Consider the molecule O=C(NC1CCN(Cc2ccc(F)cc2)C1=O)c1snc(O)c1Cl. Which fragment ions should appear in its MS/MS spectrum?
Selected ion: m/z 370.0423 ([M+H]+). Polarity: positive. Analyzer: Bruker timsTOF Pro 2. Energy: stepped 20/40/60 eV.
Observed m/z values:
+++, over 30%:
109.0454, 370.0438
++, 5 to 30%:
161.9418, 192.0830, 352.0324
+, up to 5%:
83.0294
Ion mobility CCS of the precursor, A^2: 182.9
